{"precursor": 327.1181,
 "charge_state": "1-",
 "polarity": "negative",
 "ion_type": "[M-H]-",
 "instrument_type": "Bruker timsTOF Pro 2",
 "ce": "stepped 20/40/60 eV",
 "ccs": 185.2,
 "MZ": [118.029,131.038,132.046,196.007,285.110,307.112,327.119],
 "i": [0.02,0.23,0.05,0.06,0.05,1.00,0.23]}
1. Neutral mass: 328.1257
2. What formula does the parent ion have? C15H20FN2O3S-
3. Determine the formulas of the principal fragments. 307.112 C15H19N2O3S-; 285.110 C13H18FN2O2S-; 196.007 C8H6NO3S-; 132.046 C8H6NO-; 131.038 C8H5NO-
4. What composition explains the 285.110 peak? C13H18FN2O2S-
5. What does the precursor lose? FH (hydrogen fluoride) to 307.112, C2H2O (ketene) to 285.110
6. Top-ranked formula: C15H21FN2O3S
7. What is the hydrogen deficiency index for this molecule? 6
8. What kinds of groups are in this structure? amide, sulfonamide, benzene ring, aryl fluoride
9. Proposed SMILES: CC(=O)Nc1cc(S(=O)(=O)NCC2(C)CCCC2)ccc1F
